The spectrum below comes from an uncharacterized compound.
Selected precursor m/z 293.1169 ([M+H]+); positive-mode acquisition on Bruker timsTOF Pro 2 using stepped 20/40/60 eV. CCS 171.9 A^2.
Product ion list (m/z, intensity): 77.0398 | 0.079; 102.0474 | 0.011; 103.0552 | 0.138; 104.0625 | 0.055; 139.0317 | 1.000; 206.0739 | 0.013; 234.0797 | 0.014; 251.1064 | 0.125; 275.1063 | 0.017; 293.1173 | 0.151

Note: [M+H]+ assumed; M = 293.1169 - 1.0073 = 292.1096 Da.
10 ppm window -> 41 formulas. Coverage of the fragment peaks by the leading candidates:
C9H14F2N6O3 +0.3 ppm, 100%
C14H17ClN4O +1.8 ppm, 100%
C15H12N6O +8.1 ppm, 100%
C14H17ClN4O and C15H12N6O tie on the fragments. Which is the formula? C14H17ClN4O (+1.8 ppm, RDBE 8).
Fragments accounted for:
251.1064 C12H16ClN4+, loss of ketene (C2H2O)
139.0317 C8H8Cl+, loss of C6H10N4O
104.0625 C8H8+, loss of C6H10ClN4O
103.0552 C8H7+, loss of C6H11ClN4O
77.0398 C6H5+, loss of C8H13ClN4O; phenyl
Here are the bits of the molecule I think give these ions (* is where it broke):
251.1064 *NCCc1cn(Cc2ccc(Cl)c(C)c2)nn1
139.0317 *Cc1ccc(Cl)c(C)c1
104.0625 *Cc1ccc(*)c(C)c1
103.0552 *Cc1ccc(*)c(C)c1
So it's C(CNC(C)=O)c1cn(Cc2ccc(Cl)c(C)c2)nn1, which fits C14H17ClN4O.
